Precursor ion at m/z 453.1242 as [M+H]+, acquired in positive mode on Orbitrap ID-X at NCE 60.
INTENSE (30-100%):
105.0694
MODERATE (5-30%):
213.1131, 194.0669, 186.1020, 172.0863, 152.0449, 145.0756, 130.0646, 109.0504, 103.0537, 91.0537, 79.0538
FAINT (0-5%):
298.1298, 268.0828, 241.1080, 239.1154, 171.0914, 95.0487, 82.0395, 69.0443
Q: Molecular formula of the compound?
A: C22H18ClFN6O2
Q: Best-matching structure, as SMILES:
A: Cn1c(=O)c2c(n(C)c1=O)n1c(-c3c(F)cccc3Cl)nnc1n2CCc1ccccc1
